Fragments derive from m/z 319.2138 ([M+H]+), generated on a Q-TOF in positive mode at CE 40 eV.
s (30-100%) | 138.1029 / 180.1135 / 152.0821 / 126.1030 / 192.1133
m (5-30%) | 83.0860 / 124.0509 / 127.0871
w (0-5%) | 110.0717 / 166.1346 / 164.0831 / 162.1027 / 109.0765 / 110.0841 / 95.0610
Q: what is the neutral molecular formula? C17H26N4O2. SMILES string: CCc1cc(NC(=O)C2CN(C(=O)C3CCCCC3)C2)n(C)n1.
